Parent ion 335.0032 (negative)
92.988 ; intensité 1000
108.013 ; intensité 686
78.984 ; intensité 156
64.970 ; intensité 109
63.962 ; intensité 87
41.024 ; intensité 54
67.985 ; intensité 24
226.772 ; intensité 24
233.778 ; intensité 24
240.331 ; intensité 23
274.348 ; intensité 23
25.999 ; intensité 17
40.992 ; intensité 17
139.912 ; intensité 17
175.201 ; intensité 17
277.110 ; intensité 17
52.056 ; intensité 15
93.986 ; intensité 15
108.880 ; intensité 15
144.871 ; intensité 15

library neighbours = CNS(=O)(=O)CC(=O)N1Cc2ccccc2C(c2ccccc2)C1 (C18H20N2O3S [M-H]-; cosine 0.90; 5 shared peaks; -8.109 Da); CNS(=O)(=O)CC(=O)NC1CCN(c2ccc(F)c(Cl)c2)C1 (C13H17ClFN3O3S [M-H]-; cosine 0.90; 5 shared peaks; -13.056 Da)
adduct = [M-H]-
formula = C12H14Cl2N2O3S
precursor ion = C12H13Cl2N2O3S-
fragments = 108.013 C2H6NO2S-, 78.984 CH3O2S-, 64.970 HO2S-, 63.962 O2S-
smiles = CNS(=O)(=O)CC(=O)N1CCc2cc(Cl)cc(Cl)c2C1
instrument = Bruker timsTOF Pro 2
collision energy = 60 eV
ccs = 171.9
